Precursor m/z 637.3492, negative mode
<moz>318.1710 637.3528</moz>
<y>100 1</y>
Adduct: [2M-H]-
Formula: C18H25NO4
Fragments: 318.1710 C18H24NO4-
Instrument: Bruker timsTOF Pro 2
Collision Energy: 20 eV
Ccs: 249.9
